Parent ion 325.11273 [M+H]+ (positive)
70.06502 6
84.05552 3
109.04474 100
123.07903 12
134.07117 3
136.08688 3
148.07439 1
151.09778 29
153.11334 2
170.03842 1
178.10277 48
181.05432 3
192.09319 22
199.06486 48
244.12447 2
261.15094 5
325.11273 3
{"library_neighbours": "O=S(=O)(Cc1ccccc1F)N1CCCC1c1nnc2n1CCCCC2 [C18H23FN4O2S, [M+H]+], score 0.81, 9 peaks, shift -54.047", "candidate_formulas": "C14H17FN4O2S (-0.5 ppm), C14H23ClFO3P (-0.9 ppm), C9H20F4N4S2 (-3.4 ppm), C16H18ClFN2O2 (+4.2 ppm), C15H18FN2O3P (+4.8 ppm); 31 CHNOPSFCl formulas within 5 ppm", "formula": "C14H17FN4O2S", "smiles": "c1(C2CCCN2S(=O)(=O)Cc2cccc(F)c2)n[nH]c(C)n1", "name": "3-{1-[(3-FLUOROPHENYL)METHANESULFONYL]PYRROLIDIN-2-YL}-5-METHYL-4H-1,2,4-TRIAZOLE", "instrument": "Orbitrap ID-X", "collision_energy": "NCE 30%"}
